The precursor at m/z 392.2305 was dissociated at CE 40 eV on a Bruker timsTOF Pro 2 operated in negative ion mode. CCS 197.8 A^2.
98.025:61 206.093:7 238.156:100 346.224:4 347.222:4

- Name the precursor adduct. [M+HCOO]-
- Molecular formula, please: C18H29N5O2
- Precursor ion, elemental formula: C19H30N5O4-
- Which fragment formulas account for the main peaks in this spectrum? 346.224 C18H28N5O2-, 238.156 C12H20N3O2-, 206.093 C10H12N3O2-, 98.025 C4H4NO2-
- Which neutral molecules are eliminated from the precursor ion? CH2O2 (formic acid from the adduct) to 346.224
- Best-matching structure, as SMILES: CCN1CCCC1CN1CC(C(=O)NCc2cnn(C)c2C)CC1=O
